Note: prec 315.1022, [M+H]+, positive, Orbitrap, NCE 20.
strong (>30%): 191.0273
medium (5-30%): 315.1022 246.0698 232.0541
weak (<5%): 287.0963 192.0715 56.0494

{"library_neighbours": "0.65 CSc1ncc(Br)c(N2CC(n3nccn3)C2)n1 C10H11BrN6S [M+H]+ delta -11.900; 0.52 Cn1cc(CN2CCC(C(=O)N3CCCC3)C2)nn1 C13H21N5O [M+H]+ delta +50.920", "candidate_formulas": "C14H14N6OS (-0.2 ppm), C11H23O6PS (-1.2 ppm), C13H18N2O5S (+4.1 ppm); 31 CHNOPSFCl formulas within 5 ppm", "formula": "C14H14N6OS", "fragments": "246.0698 C12H12N3OS+; 232.0541 C11H10N3OS+; 191.0273 C9H7N2OS+", "smiles": "Cc1nc(-n2cccc2)sc1C(=O)N1CC(n2ccnn2)C1"}
